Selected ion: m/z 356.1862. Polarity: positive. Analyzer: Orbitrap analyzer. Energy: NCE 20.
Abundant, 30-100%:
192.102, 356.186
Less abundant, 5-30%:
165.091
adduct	[M+H]+
formula	C21H25NO4
class	Alkaloids and derivatives / Protoberberine alkaloids and derivatives
name	Rotundine
smiles	COc1cc2c(cc1OC)C1Cc3ccc(OC)c(OC)c3CN1CC2
